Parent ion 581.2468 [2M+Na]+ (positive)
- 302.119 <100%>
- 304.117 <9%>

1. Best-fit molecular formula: C15H21NO2S
2. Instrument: Bruker timsTOF Pro 2
3. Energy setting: 20/40/60 eV combined
4. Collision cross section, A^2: 236.7
